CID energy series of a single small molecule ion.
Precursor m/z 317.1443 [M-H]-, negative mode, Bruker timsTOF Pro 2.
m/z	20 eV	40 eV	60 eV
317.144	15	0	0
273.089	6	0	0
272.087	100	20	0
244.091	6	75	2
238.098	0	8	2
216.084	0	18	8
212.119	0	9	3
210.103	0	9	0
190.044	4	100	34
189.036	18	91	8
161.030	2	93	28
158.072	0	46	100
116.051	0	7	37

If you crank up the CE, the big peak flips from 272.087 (C14H14N3OS-) to 158.072 (C9H8N3-).
1. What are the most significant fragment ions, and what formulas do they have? 272.087 C14H14N3OS-, 244.091 C13H14N3S-, 190.044 C9H8N3S-, 158.072 C9H8N3-
2. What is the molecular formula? C16H22N4OS
3. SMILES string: Cc1ccc(-c2nnc(SC(C(=O)N(C)C)C(C)C)[nH]2)cc1
